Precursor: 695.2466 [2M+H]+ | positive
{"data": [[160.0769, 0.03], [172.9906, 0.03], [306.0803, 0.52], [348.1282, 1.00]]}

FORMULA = C18H21NO4S
FRAGMENTS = 306.0803 C15H16NO4S+, 172.9906 C6H5O4S+
SMILES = CC(C)c1ccc2c(c1)CCCN2C(=O)c1ccc(S(C)(=O)=O)o1
INSTRUMENT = Bruker timsTOF Pro 2
COLLISION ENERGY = 20/40/60 eV combined
CCS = 264.9
